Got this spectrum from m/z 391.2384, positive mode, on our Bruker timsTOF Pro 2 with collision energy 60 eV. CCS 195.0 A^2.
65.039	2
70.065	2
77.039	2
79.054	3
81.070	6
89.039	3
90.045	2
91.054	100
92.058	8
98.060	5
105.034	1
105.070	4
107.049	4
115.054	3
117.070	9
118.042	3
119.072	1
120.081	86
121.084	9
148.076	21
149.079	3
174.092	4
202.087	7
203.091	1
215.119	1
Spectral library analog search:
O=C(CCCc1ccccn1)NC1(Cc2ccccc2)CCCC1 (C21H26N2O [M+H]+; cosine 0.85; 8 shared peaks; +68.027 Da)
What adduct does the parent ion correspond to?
[M+H]+
Mass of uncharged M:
390.2307
Possible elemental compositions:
C19H35ClF4O (-0.3 ppm), C25H30N2O2 (+1.0 ppm), C12H32F2N8O2S (-6.6 ppm); 46 CHNOPSFCl formulas within 10 ppm
Write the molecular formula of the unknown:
C25H30N2O2
What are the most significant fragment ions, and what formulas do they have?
148.076 C9H10NO+, 120.081 C8H10N+, 91.054 C7H7+
Any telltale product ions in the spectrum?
91.054 = benzyl/tropylium
Equivalents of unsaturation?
12
Groups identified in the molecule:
amide; lactam; benzene ring
Record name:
N-methyl-4-[(2-oxopyrrolidin-1-yl)methyl]-N-(2-phenylcyclohexyl)benzamide
Structure, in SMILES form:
CN(C(=O)c1ccc(CN2CCCC2=O)cc1)C1CCCCC1c1ccccc1
